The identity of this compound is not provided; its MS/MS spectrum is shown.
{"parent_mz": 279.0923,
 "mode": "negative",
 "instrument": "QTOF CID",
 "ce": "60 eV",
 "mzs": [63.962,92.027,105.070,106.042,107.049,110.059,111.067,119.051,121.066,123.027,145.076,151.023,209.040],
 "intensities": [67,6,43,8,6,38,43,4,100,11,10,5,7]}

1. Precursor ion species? [M-H]-
2. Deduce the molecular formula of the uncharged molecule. C12H16N4O2S
3. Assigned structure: [nH]1nc(CC)nc1NS(=O)(=O)c1cc(C)ccc1C
